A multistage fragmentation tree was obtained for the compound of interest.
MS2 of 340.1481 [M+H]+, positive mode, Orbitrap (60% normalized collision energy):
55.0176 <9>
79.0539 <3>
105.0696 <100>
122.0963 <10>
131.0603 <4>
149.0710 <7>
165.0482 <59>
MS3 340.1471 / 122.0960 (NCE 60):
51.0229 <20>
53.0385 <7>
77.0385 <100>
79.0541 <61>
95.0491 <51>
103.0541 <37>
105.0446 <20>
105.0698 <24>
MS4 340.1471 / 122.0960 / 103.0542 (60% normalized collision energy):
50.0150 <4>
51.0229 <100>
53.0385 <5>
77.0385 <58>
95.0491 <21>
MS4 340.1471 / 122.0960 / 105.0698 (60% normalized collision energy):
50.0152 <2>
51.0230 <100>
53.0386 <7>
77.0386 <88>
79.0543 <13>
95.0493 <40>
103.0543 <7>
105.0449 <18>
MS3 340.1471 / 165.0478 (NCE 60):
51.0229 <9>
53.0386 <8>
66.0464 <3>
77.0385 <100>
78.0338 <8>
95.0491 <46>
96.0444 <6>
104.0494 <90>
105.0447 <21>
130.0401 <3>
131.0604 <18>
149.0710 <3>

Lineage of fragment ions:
C19H22N3OS+, minus C11H10N2OS gives C8H12N+, minus H5N gives C8H7+
C19H22N3OS+, minus C11H10N2OS gives C8H12N+, minus H3N gives C8H9+
C19H22N3OS+, minus C11H13NO gives C8H9N2S+
Determine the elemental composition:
C19H21N3OS
What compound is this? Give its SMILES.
Cc1cc(C)c(C#N)c(SCCC(=O)NCCc2ccccc2)n1
